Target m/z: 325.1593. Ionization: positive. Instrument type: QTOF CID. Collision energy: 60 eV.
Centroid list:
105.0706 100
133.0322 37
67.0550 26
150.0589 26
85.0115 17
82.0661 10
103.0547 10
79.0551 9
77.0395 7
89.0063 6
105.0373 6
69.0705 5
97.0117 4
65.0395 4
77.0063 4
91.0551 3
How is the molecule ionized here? [M+H]+. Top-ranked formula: C16H24N2O3S. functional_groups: urea; benzene ring. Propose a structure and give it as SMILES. Cc1cccc(C(C)CNC(=O)NCC2CCCS2(=O)=O)c1.
